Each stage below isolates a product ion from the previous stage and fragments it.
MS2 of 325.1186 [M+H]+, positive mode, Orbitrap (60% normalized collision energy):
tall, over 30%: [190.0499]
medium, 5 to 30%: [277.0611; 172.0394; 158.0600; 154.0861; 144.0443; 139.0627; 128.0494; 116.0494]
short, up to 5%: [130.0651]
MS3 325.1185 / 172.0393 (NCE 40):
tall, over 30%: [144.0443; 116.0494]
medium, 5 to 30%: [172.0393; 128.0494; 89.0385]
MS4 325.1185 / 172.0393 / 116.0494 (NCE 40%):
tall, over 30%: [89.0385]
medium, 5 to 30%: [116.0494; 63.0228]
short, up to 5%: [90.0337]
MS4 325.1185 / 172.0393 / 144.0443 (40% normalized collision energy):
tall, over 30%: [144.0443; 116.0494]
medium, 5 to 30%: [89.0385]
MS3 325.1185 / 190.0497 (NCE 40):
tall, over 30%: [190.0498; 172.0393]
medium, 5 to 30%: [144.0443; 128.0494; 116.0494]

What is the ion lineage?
C18H17N2O4+, minus C8H11NO2 gives C10H6NO2+, minus C2O2 gives C8H6N+
C18H17N2O4+, minus C8H11NO2 gives C10H6NO2+, minus CO gives C9H6NO+
Q: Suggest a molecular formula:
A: C18H16N2O4
Q: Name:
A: N-(2,4-dimethoxyphenyl)-4-hydroxyquinoline-3-carboxamide
Q: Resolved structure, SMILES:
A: COc1ccc(NC(=O)c2c[nH]c3ccccc3c2=O)c(OC)c1
